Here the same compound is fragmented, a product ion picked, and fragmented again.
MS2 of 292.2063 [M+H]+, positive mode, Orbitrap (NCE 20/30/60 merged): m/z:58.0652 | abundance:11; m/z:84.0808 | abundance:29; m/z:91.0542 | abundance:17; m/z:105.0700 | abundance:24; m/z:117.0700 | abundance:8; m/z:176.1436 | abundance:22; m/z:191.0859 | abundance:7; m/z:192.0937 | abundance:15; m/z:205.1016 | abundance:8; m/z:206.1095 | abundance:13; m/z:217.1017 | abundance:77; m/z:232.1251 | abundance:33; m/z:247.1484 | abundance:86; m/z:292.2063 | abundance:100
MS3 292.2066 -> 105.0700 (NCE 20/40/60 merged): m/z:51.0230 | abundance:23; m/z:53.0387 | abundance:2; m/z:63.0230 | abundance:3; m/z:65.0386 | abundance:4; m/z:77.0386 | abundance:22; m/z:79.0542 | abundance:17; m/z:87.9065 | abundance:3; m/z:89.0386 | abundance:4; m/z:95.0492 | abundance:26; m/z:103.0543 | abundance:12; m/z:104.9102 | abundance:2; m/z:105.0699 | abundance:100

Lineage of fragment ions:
C21H26N+ -(C13H17N)-> C8H9+
1. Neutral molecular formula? C21H25N
2. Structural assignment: C1(=CCCN(C)C)c2ccccc2C(C)(C)c2ccccc21
3. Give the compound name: Melitracen
